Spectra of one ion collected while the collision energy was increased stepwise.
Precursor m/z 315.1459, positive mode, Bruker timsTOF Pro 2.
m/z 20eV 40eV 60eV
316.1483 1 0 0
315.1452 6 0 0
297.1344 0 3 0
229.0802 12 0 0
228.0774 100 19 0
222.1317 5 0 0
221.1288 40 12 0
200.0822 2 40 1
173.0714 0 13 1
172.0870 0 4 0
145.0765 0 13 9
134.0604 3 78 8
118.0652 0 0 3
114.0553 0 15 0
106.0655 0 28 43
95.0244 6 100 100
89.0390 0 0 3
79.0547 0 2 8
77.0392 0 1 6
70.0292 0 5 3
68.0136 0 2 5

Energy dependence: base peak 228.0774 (C12H10N3O2+) at low CE -> 95.0244 (C4H3N2O+) at high CE.
Ionization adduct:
[M+H]+
List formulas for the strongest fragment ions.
228.0774 C12H10N3O2+, 221.1288 C12H17N2O2+, 200.0822 C11H10N3O+, 173.0714 C10H9N2O+, 145.0765 C9H9N2+, 134.0604 C8H8NO+, 114.0553 C5H8NO2+, 106.0655 C7H8N+
Provide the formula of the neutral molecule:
C16H18N4O3
Suggested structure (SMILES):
c1(NC(=O)c2cnc[nH]2)ccc(C)c(C(=O)N2CCOCC2)c1
